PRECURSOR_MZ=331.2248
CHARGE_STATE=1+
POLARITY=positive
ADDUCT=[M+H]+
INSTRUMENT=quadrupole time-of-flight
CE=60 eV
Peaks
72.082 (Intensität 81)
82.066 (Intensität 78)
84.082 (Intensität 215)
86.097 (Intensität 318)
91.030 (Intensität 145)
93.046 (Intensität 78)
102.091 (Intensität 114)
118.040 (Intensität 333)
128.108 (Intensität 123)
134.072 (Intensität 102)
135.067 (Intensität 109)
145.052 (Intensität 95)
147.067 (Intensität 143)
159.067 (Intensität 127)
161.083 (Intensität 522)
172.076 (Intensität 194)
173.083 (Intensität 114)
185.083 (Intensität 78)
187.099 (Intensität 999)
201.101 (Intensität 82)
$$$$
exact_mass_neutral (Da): 330.2168. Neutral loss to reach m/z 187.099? C7H16N2O. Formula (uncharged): C17H26N6O. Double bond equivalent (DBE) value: 8. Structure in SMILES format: C(C)N1CCOC(CN2CCN(c3nc(C)cc(C#N)n3)CC2)C1.
